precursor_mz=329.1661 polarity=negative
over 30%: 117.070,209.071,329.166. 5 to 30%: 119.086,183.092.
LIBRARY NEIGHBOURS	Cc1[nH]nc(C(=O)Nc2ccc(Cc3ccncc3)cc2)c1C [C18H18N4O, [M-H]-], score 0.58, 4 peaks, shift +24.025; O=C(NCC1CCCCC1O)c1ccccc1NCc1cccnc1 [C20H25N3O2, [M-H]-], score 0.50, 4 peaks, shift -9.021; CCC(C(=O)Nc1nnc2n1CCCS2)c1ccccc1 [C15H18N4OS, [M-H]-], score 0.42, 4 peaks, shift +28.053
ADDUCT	[M-H]-
NEUTRAL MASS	330.1732
FORMULA	C22H22N2O
FRAGMENTS	209.071 C13H9N2O-; 183.092 C12H11N2-; 119.086 C9H11-; 117.070 C9H9-
SMILES	c1cc(Cc2ccncc2)ccc1NC(=O)C(CC)c1ccccc1
INSTRUMENT	Orbitrap ID-X
COLLISION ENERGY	NCE 30
